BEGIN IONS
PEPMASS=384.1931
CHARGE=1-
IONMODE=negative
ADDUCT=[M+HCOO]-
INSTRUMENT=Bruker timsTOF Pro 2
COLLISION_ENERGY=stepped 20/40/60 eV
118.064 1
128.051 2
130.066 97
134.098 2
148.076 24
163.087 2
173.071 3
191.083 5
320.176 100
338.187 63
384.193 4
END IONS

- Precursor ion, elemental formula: C21H26N3O4-
- Peak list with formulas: 338.187 C20H24N3O2-; 320.176 C20H22N3O-; 191.083 C10H11N2O2-; 148.076 C9H10NO-; 130.066 C9H8N-
- Fragment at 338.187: C20H24N3O2-
- Which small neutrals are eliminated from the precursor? CH2O2 (formic acid from the adduct) to 338.187
- Top-ranked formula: C20H25N3O2
- What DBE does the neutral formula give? 10
- Annotated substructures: alcohol, urea, benzene ring, pyridine
- Identify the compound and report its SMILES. CC(C)C(CNC(=O)NC1c2ccccc2CC1O)c1cccnc1
